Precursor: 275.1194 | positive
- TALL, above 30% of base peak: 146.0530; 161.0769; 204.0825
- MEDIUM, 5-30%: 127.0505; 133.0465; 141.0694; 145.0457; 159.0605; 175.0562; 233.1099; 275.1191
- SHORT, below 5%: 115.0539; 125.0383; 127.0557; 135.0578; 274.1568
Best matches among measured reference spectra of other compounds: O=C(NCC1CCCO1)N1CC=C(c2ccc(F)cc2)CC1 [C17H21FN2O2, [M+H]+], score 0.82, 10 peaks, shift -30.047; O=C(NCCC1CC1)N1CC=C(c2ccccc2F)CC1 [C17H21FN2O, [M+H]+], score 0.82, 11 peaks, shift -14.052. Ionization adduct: [M+H-CH3OH]+. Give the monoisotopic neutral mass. 306.1380. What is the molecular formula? C16H19FN2O3. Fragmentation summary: 204.0825 C12H11FNO+, 175.0562 C11H8FO+, 161.0769 C11H10F+, 146.0530 C10H7F+, 127.0505 C5H7N2O2+. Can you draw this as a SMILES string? COC(=O)CCNC(=O)N1CC=C(c2ccc(F)cc2)CC1. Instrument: Bruker timsTOF Pro 2. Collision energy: stepped 20/40/60 eV. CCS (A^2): 166.6.
